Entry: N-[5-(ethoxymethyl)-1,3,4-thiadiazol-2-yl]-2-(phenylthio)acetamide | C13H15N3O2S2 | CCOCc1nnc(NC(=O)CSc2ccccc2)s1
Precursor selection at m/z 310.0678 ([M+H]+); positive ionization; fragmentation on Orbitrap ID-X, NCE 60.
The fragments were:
(41.038,29) = C3H5+, (43.029,68), (44.979,205) = CHS+, (58.995,549) = C2H3S+, (59.049,192) = C3H7O+, (59.990,209) = CH2NS+, (71.990,28) = C2H2NS+, (75.001,88), (102.012,20) = C2H4N3S+, (114.012,1000) = C3H4N3S+, (123.026,643) = C7H7S+, (160.054,548) = C5H10N3OS+
